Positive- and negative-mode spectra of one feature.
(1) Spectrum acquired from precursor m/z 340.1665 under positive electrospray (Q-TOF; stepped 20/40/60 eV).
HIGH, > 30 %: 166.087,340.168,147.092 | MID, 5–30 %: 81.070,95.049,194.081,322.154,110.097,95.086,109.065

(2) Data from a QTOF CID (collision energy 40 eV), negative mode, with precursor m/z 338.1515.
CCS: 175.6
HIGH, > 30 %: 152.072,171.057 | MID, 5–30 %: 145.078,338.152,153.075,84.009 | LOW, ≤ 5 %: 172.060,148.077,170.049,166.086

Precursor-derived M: 339.1592 from 340.1665 as [M+H]+, 339.1588 from 338.1515 as [M-H]-.
Q: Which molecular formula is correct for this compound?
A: C19H21N3O3
Q: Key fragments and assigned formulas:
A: from the [M-H]- precursor, 171.057 C10H7N2O-, 152.072 C8H10NO2-, 145.078 C9H9N2-, 84.009 C3H2NO2-
Q: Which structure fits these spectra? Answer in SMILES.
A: Cc1cc2cc(NC(=O)CN3C(=O)C4CCCCC4C3=O)ccc2[nH]1
